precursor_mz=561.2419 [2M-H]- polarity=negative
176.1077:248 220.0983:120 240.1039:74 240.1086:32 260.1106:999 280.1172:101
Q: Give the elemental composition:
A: C12H18F3NO3
Q: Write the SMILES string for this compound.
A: CC(C(=O)N1CCCC(CCC(=O)O)C1)C(F)(F)F
Q: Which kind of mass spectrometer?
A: Bruker timsTOF Pro 2
Q: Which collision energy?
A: 40 eV
Q: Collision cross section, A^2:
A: 219.2
